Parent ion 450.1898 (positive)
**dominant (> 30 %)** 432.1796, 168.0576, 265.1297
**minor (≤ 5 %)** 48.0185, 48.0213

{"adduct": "[M+H]+", "formula": "C21H28ClN5O4", "fragments": "432.1796 C21H27ClN5O3+, 265.1297 C12H17N4O3+, 168.0576 C9H11ClN+", "neutral_losses": "H2O (water) to 432.1796", "groups": "amide; alcohol; urea; benzene ring; morpholine; pyrazole; aryl chloride", "smiles": "CC1CN(C(=O)Cn2cc(NC(=O)NCC(C)(O)c3cccc(Cl)c3)cn2)CC(C)O1", "instrument": "Orbitrap ID-X", "collision_energy": "NCE 20"}
